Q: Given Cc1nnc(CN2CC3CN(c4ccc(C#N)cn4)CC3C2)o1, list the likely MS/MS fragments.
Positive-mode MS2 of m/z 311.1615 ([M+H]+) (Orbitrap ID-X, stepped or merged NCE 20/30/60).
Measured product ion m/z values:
58.0649,1.00 <C3H8N+>; 96.0805,0.02 <C6H10N+>; 146.0710,0.15 <C8H8N3+>; 184.0868,0.05 <C11H10N3+>; 227.1292,0.86 <C13H15N4+>; 311.1618,0.25 <C16H19N6O+>
